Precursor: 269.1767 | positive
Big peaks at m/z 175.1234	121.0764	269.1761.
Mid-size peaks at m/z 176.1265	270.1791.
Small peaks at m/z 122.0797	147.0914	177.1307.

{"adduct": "[M+H]+", "neutral_mass": "268.1688", "formula": "C16H20N4", "smiles": "Cc1ccc(N2CCC(Nc3ccccn3)CC2)nc1", "name": "N-[1-(5-methylpyridin-2-yl)piperidin-4-yl]pyridin-2-amine", "instrument": "Bruker timsTOF Pro 2", "collision_energy": "20 eV", "ccs": "162.3"}
